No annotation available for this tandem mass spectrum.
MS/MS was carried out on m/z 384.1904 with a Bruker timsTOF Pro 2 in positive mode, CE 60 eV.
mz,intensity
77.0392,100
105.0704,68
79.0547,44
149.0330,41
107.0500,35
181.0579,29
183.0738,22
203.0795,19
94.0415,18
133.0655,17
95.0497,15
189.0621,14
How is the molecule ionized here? [M+H]+
What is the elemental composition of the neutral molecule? C19H24F3N3O2
2D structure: C1Cc2nc(C(F)(F)F)cn2CC1CN(C)CC(O)COc1ccccc1
